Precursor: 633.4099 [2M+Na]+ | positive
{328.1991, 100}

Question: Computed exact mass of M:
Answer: 305.2103
Question: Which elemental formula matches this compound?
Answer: C17H27N3O2
Question: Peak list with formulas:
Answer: 328.1991 C17H27N3NaO2+
Question: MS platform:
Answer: Bruker timsTOF Pro 2
Question: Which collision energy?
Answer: 40 eV
Question: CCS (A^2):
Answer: 284.0
